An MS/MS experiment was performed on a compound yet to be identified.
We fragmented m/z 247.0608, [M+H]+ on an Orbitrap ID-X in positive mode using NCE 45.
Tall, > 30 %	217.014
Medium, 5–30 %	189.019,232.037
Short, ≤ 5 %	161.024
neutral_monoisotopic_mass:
246.0528
Write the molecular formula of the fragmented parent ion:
C13H11O5+
Which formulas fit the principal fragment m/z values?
232.037 C12H8O5+; 217.014 C11H5O5+; 189.019 C10H5O4+
Formula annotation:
C13H10O5
Any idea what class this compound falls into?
Phenylpropanoids and polyketides > Coumarins and derivatives > Furanocoumarins
What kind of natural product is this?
Shikimates and Phenylpropanoids / Coumarins / Furocoumarins
Structure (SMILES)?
COc1c2ccoc2c(OC)c2oc(=O)ccc12
What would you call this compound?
Isopimpinellin
Which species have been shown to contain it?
Apium graveolens, Toddalia asiatica, Ruta graveolens, Cnidium monnieri and others
